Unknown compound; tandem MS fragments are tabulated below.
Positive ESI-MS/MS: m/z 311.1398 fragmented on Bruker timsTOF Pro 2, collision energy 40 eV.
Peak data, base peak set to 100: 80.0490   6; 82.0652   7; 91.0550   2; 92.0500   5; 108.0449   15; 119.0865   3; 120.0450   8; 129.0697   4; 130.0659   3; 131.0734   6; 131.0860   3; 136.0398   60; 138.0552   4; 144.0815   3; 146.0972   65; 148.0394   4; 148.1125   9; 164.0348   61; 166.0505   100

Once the [M+H]+ adduct is accounted for, M = 311.1398 - 1.0073 = 310.1325 Da.
39 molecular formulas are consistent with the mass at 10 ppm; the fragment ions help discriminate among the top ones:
C15H19FN2O4 -1.2 ppm, 100%
C18H18N2O3 +2.5 ppm, 100%
C13H19ClN6O +5.3 ppm, 100%
C12H19N6O2P +5.8 ppm, 100%
C15H22N2O3S -8.4 ppm, 100%
Result: C18H18N2O3 (+2.5 ppm, RDBE 11). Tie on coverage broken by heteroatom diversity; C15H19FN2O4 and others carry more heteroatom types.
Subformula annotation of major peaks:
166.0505 C8H8NO3+, loss of C10H11N
164.0348 C8H6NO3+, loss of C10H13N
148.1125 C10H14N+, loss of C8H5NO3
146.0972 C10H12N+, loss of C8H7NO3
136.0398 C7H6NO2+, loss of C11H13NO
120.0450 C7H6NO+, loss of C11H13NO2
108.0449 C6H6NO+, loss of C12H13NO2
Best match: N1(C(=O)c2cc(C(=O)O)cnc2C)Cc2ccccc2C(C)C1 [C18H18N2O3]
